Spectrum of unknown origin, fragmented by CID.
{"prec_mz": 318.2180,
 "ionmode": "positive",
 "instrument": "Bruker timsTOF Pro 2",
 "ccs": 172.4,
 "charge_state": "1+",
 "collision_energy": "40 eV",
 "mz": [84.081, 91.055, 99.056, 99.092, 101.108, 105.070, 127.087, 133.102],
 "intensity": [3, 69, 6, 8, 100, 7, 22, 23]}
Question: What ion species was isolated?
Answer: [M+H]+
Question: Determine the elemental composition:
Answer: C18H27N3O2
Question: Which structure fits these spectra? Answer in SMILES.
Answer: CC(C)C(CC(=O)N1CCCN(C(N)=O)CC1)c1ccccc1
Question: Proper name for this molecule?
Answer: 4-(4-methyl-3-phenylpentanoyl)-1,4-diazepane-1-carboxamide
